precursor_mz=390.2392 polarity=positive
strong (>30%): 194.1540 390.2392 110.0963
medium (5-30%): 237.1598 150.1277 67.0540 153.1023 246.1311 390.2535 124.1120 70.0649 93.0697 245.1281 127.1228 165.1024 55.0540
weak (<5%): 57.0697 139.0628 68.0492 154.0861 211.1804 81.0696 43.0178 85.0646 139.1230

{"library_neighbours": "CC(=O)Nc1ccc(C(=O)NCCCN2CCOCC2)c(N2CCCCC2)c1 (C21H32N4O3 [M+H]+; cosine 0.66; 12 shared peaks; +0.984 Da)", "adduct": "[M+H]+", "neutral_mass": "389.2315", "candidate_formulas": "C16H34F3N3O2S (-1.2 ppm), C21H31N3O4 (+1.2 ppm), C18H32FN3O5 (-1.7 ppm), C11H32FN9O3S (-3.5 ppm); 23 CHNOPSFCl formulas within 5 ppm", "formula": "C21H31N3O4", "smiles": "COc1cccc(NC(=O)NC2CC3CCC(C2)N3C2CCOCC2)c1OC", "instrument": "Orbitrap ID-X", "collision_energy": "merged NCE 20/30/45/60"}
